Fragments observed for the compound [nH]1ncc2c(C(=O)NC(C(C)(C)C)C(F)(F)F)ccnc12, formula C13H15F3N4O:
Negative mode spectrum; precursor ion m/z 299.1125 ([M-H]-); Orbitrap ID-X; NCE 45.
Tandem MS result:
intense (above 30% of base peak): 68.9952 / 118.0406 / 136.0510 / 299.1120
moderate (5-30%): 91.0296 / 160.0573 / 202.0291 / 215.0302 / 229.1086 / 239.0930 / 242.0417 / 259.0993
